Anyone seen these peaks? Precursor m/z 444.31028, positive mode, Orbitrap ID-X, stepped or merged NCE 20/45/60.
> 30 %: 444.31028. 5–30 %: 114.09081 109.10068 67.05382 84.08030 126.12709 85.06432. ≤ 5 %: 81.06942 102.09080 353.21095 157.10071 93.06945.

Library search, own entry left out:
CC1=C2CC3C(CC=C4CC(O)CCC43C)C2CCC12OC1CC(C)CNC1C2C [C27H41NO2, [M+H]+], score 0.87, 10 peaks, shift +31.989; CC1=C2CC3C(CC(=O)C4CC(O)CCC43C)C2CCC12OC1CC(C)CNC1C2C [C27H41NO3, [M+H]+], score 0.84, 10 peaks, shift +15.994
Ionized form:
[M+H]+
Theoretical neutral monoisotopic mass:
443.3036
What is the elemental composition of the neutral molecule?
C27H41NO4
Determine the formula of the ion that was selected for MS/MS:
C27H42NO4+
Major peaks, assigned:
126.12709 C8H16N+; 114.09081 C6H12NO+; 109.10068 C8H13+; 84.08030 C5H10N+; 67.05382 C5H7+
Diagnostic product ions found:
84.08030 = tetrahydropyridinium (piperidine type)
List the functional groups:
ketone; alcohol; secondary amine; piperidine
Give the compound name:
Yibeissine
SMILES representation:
CC1=C2C(O)C3C(CC(=O)C4CC(O)CCC43C)C2CCC12OC1CC(C)CNC1C2C
